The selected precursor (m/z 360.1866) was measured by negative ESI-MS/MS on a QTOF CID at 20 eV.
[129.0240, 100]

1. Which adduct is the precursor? [M-H]-
2. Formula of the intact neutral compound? C18H27N5OS
3. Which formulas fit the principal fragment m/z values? 129.0240 C3H5N4S-
4. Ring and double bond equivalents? 8
5. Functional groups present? amide, thioether, benzene ring
6. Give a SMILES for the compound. CCn1nnnc1SCCC(=O)Nc1c(C(C)C)cccc1C(C)C
